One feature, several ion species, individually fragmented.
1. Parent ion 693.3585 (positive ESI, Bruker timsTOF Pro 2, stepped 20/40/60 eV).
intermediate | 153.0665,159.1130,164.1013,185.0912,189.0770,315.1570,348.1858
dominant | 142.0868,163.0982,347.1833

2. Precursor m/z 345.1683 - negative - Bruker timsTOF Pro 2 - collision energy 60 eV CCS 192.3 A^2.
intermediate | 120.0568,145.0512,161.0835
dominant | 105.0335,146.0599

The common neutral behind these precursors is 346.1756 from 693.3585 as [2M+H]+, 346.1756 from 345.1683 as [M-H]-.
FORMULA: C16H22N6O3
FRAGMENTS: from the [2M+H]+ precursor, 347.1833 C16H23N6O3+; 163.0982 C8H11N4+; 159.1130 C7H15N2O2+; 153.0665 C7H9N2O2+; 142.0868 C7H12NO2+
SMILES: C1CC(NC(=O)Nc2cnc3c(c2)c(C)nn3C)CN(C(=O)OC)C1
